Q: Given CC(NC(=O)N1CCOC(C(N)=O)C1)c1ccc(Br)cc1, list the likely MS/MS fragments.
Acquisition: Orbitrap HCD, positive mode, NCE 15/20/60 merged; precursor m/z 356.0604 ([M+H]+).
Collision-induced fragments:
S (30-100%): 174.087 [C6H12N3O3+]; 86.060 [C4H8NO+]; 104.062 [C8H8+]; 182.980 [C8H8Br+]
M (5-30%): 129.065 [C5H9N2O2+]
W (0-5%): 58.065 [C3H8N+]; 103.054 [C8H7+]; 78.046 [C6H6+]
